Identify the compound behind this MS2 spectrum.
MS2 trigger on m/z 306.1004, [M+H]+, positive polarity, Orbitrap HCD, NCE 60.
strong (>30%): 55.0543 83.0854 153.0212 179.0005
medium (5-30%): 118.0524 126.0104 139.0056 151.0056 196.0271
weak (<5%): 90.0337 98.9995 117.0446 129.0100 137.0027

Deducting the [M+H]+ adduct from the precursor gives 306.1004 - 1.0073 = 305.0931 Da.
Formula: C15H16ClN3O2, +0.1 ppm, RDBE 9 (one of 22 candidates at 5 ppm).
Working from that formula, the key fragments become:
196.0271 C8H7ClN3O+, loss of C7H10O
179.0005 C8H4ClN2O+, loss of C7H13NO
153.0212 C7H6ClN2+, loss of C8H11NO2
151.0056 C7H4ClN2+, loss of C8H13NO2
118.0524 C7H6N2+, loss of C8H11ClNO2
83.0854 C6H11+, loss of C9H6ClN3O2
55.0543 C4H7+, loss of C11H10ClN3O2
Cleaved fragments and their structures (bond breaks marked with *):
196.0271 *Nc1nnc(-c2ccccc2Cl)o1
179.0005 *c1nnc(-c2ccccc2Cl)o1
83.0854 *C1CCCCC1
Assigned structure O=C(Nc1nnc(-c2ccccc2Cl)o1)C1CCCCC1; molecular formula C15H16ClN3O2.
